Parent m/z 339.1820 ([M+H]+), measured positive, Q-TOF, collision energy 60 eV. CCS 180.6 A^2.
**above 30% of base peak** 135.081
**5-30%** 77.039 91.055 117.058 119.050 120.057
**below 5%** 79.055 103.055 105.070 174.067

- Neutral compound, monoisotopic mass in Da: 338.1743
- Best-matching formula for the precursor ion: C19H23N4O2+
- Note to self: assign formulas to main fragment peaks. 135.081 C9H11O+; 119.050 C8H7O+; 105.070 C8H9+; 91.055 C7H7+; 77.039 C6H5+
- What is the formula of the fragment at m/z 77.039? C6H5+
- Interpret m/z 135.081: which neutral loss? C10H12N4O
- Indicative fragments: 91.055 = benzyl/tropylium, 77.039 = phenyl
- Which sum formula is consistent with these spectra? C19H22N4O2
- Rings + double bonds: 11
- What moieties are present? phenol, methoxy, tertiary amine, benzene ring
- Structure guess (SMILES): n1nn(-c2ccccc2)c(CN(C)Cc2ccc(OC)c(C)c2)c1O
